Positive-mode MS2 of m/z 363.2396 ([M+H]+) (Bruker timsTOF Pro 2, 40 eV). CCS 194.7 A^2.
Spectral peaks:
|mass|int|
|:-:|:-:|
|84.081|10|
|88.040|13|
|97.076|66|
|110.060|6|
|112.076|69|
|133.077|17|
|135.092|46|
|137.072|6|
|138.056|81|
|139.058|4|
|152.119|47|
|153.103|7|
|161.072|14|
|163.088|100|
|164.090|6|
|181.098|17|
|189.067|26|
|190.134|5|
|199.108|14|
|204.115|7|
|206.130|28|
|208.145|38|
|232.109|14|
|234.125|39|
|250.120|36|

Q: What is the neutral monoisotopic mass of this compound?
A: 362.2318
Q: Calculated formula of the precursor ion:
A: C19H31N4O3+
Q: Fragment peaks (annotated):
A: 234.125 C12H16N3O2+; 208.145 C11H18N3O+; 163.088 C9H11N2O+; 152.119 C8H14N3+; 138.056 C7H8NO2+; 135.092 C8H11N2+; 112.076 C6H10NO+; 97.076 C5H9N2+
Q: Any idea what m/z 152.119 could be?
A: C8H14N3+
Q: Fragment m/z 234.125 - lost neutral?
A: C7H15NO
Q: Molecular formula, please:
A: C19H30N4O3
Q: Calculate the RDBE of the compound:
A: 7
Q: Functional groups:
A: amide, lactam, imidazole
Q: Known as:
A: (2S,3S)-N-[2-(cyclopentyloxy)ethyl]-1-ethyl-2-(1-ethyl-1H-imidazol-2-yl)-5-oxopyrrolidine-3-carboxamide
Q: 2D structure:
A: CCN1C(=O)CC(C(=O)NCCOC2CCCC2)C1c1nccn1CC
